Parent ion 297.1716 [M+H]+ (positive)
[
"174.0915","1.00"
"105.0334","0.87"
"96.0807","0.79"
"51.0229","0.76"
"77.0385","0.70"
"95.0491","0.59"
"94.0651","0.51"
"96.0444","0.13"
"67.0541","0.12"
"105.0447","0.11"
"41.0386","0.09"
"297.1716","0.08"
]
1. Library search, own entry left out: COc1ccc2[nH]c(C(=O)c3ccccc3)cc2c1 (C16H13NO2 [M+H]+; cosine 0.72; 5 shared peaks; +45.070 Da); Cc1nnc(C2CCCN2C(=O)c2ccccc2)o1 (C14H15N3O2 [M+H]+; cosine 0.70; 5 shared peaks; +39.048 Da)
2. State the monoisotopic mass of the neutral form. 296.1637
3. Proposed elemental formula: C17H20N4O
4. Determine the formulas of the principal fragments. 174.0915 C11H12NO+; 105.0334 C7H5O+; 96.0807 C6H10N+; 96.0444 C5H6NO+; 95.0491 C6H7O+; 94.0651 C6H8N+; 77.0385 C6H5+; 51.0229 C4H3+
5. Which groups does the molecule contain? amide, benzene ring, pyrrolidine
6. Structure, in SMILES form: O=C(c1ccccc1)N1CCC(Cn2cc(C3CC3)nn2)C1
7. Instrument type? Orbitrap ID-X, MSn scans merged into one pseudo-MS2
8. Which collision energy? NCE 15/20/30/40/60 merged
